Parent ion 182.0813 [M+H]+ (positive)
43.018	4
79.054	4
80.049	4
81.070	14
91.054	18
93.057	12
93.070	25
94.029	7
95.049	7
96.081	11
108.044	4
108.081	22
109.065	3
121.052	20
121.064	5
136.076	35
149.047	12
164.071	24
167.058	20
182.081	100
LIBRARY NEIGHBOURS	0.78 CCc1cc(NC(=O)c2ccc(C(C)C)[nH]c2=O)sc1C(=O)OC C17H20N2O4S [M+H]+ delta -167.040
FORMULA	C9H11NO3
SMILES	C(C)(C)c1ccc(C(=O)O)c(=O)[nH]1
INSTRUMENT	Orbitrap ID-X
COLLISION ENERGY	NCE 45
